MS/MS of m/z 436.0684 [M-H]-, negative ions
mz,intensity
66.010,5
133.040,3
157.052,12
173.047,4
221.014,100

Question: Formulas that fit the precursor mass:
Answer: C18H14F3N5O3S (-2.9 ppm), C18H19N3O6S2 (+9.5 ppm), C10H20F5N3O6S2 (+9.9 ppm); 289 CHNOPSFCl formulas within 10 ppm
Question: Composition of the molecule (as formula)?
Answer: C18H14F3N5O3S
Question: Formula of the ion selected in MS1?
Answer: C18H13F3N5O3S-
Question: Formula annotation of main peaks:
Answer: 221.014 C8H5N4O2S-; 157.052 C8H5N4-; 66.010 C2N3-
Question: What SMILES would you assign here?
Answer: O=C(NCCc1ccc(C(F)(F)F)cc1)c1nc2n(n1)-c1ccccc1S(=O)(=O)N2
Question: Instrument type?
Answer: Bruker timsTOF Pro 2
Question: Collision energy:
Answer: 40 eV
Question: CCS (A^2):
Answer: 202.0
